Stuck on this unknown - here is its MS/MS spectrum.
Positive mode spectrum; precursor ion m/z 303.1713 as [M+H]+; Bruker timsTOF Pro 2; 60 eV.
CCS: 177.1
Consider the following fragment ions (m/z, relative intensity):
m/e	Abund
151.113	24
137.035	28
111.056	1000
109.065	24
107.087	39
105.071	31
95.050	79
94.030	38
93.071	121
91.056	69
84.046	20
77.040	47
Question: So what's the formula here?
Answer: C17H22N2O3
Question: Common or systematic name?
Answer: 2-(3-hydroxyadamantan-1-yl)-N-(4-hydroxypyridin-3-yl)acetamide
Question: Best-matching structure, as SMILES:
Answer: O=C(CC12CC3CC(CC(O)(C3)C1)C2)Nc1cnccc1O
